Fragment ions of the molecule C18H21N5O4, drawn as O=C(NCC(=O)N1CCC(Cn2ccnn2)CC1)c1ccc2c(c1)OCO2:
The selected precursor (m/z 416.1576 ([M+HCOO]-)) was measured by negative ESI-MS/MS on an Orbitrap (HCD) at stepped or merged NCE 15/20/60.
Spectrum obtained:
**Dominant, over 30%** 44.9977 [CHO2-] 370.1519 [C18H20N5O4-]
**Intermediate, 5 to 30%** 132.0449 [C8H6NO-] 175.0269
**Minor, up to 5%** 68.0249 [C2H2N3-] 108.0212 120.0212 121.0290 [C7H5O2-] 121.0653 [C8H9O-] 131.0371 148.0398 [C8H6NO2-] 160.0397 [C9H6NO2-] 176.0346 [C9H6NO3-] 204.0296 [C10H6NO4-] 262.1443 320.1502
